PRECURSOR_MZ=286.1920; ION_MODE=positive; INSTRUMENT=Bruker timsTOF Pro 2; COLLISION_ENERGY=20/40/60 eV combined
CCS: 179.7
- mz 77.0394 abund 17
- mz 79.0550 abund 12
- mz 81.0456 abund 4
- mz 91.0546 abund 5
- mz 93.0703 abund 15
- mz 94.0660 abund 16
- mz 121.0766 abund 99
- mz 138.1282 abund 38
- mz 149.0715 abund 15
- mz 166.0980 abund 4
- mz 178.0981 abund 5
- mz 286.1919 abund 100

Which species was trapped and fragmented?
[M+H]+
Suggest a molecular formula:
C17H23N3O
What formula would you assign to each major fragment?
138.1282 C9H16N+, 121.0766 C7H9N2+, 94.0660 C6H8N+, 93.0703 C7H9+, 77.0394 C6H5+
Identify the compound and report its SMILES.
O=C(NCC1CC2C=CC1CC2)C1CCc2cn[nH]c2C1
